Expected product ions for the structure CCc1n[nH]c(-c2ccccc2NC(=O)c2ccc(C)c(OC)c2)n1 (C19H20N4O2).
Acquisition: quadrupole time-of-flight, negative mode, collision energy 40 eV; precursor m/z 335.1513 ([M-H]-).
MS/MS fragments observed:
LARGE (> 30 %)	187.099 [C10H11N4-] 319.121 [C18H15N4O2-] 213.079 [C11H9N4O-] 276.115 [C17H14N3O-] 335.152 [C19H19N4O2-] 273.080 [C16H9N4O-]
MEDIUM (5–30 %)	185.081 106.043 251.083 258.091 302.118 [C18H14N4O-] 301.110 [C18H13N4O-] 303.125 [C18H15N4O-] 262.099 [C16H12N3O-] 186.090 247.075 317.141 [C19H17N4O-]
SMALL (≤ 5 %)	288.102 287.095 [C17H11N4O-] 170.072 [C10H8N3-]
